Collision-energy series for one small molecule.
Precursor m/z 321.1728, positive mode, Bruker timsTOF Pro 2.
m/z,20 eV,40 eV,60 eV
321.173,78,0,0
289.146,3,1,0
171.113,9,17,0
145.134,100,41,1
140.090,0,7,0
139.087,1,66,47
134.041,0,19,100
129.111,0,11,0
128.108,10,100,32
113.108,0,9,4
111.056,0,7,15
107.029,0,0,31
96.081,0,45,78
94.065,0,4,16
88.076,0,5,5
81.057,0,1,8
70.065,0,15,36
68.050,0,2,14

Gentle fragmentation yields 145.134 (C7H17N2O+) as the main ion, while stronger fragmentation makes 134.041 (C8H5FN+) the main ion.
What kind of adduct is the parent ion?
[M+H]+
Peak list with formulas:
171.113 C8H15N2O2+; 145.134 C7H17N2O+; 134.041 C8H5FN+; 128.108 C7H14NO+; 111.056 C5H7N2O+; 107.029 C7H4F+; 96.081 C6H10N+; 94.065 C6H8N+
State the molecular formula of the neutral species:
C16H21FN4O2
Propose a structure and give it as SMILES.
COCCN1CCC(NC(=O)NCc2cc(C#N)ccc2F)C1
